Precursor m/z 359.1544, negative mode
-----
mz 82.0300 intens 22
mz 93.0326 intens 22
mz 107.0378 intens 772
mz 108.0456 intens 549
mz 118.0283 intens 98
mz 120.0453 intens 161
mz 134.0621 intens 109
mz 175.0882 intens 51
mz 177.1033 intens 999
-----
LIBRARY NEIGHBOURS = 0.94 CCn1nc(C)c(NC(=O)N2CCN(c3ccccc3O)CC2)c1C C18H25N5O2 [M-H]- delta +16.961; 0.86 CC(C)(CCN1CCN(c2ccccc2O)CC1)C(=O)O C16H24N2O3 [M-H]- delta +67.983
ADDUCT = [M-H]-
CANDIDATE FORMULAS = C18H24N4O2S (-0.9 ppm), C16H29N2O3PS (-5.5 ppm), C23H21FN2O (-5.9 ppm), C17H26ClF5 (-7.3 ppm), C13H22ClFN8O (+7.7 ppm); 75 CHNOPSFCl formulas within 10 ppm
FORMULA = C18H24N4O2S
SMILES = CCc1cnc(CCNC(=O)N2CCN(c3ccccc3O)CC2)s1
NAME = N-[2-(5-ethyl-1,3-thiazol-2-yl)ethyl]-4-(2-hydroxyphenyl)piperazine-1-carboxamide
INSTRUMENT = Bruker timsTOF Pro 2
COLLISION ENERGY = 60 eV
CCS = 181.3
